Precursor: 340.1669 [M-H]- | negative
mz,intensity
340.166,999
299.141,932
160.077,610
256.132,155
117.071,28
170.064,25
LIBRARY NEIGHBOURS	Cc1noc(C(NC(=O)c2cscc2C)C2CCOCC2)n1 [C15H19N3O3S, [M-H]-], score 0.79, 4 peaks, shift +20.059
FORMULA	C19H23N3O3
FRAGMENTS	299.141 C17H19N2O3-, 256.132 C16H18NO2-, 160.077 C10H10NO-
NAME	N-[(3-methyl-1,2,4-oxadiazol-5-yl)(oxan-4-yl)methyl]-2,3-dihydro-1H-indene-4-carboxamide
SMILES	Cc1noc(C(NC(=O)c2cccc3c2CCC3)C2CCOCC2)n1
INSTRUMENT	Bruker timsTOF Pro 2
COLLISION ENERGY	20 eV
CCS	190.3
